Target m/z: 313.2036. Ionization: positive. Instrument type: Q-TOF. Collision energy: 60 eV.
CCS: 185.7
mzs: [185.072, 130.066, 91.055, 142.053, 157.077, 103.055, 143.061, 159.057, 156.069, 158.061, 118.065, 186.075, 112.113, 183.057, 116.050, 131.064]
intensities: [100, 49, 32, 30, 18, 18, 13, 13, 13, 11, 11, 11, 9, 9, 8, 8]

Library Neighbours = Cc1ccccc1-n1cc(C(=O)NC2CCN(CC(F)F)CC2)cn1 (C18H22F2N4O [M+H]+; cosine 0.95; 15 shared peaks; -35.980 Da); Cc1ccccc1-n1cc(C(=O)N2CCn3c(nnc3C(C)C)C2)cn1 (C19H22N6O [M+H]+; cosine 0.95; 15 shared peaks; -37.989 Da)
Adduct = [M+H]+
Candidate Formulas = C10H26ClFN8 (+3.3 ppm), C18H24N4O (+4.2 ppm), C18H32S2 (+5.7 ppm); 18 CHNOPSFCl formulas within 10 ppm
Formula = C18H24N4O
Precursor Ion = C18H25N4O+
Fragments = 185.072 C11H9N2O+; 157.077 C10H9N2+; 143.061 C9H7N2+; 142.053 C9H6N2+; 91.055 C7H7+
Smiles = Cc1ccccc1-n1cc(C(=O)N2CCCCC2C(C)N)cn1
